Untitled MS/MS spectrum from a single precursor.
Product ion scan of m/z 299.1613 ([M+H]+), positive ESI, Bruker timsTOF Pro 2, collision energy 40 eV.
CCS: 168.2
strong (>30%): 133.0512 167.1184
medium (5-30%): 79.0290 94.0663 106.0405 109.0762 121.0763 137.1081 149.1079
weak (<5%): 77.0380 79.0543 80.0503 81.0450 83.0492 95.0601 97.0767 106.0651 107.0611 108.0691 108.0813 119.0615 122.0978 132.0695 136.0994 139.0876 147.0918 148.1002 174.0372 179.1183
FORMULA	C15H18N6O
SMILES	C(#N)c1nccnc1NCC1CCOC1c1cnn(CC)c1
NAME	rac-3-({[(2R,3S)-2-(1-ethyl-1H-pyrazol-4-yl)oxolan-3-yl]methyl}amino)pyrazine-2-carbonitrile
